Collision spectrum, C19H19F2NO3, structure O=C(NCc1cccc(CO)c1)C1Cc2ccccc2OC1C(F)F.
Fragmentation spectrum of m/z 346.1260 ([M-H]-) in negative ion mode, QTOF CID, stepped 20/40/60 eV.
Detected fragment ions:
m/z	abundance
326.1196	0.26
306.1134	0.64
288.1034	0.03
266.1178	0.10
264.1035	0.02
186.0542	0.04
185.0472	0.04
162.0556	0.36
160.0405	0.12
146.0619	0.07
144.0451	0.06
143.0506	1.00
134.0608	0.06
132.0457	0.14
117.0340	0.08
115.0555	0.08
